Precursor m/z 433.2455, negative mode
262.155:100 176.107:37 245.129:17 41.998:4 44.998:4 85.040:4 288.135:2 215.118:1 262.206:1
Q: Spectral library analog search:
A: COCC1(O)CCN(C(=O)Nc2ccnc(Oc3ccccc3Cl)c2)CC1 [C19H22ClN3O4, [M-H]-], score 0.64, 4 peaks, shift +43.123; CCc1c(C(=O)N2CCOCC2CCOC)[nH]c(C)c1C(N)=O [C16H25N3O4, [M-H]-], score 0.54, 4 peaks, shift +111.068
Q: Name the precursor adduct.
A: [M+HCOO]-
Q: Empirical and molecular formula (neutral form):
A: C21H32N4O3
Q: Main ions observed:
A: 262.155 C14H20N3O2-; 245.129 C14H17N2O2-; 176.107 C11H14NO-; 85.040 C3H5N2O-; 41.998 CNO-
Q: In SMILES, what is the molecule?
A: CC(C)(C)C(=O)Nc1ccc(C(=O)NCCNC(=O)NC2CCCCC2)cc1
Q: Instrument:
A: Orbitrap ID-X
Q: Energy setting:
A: 60% (normalized)
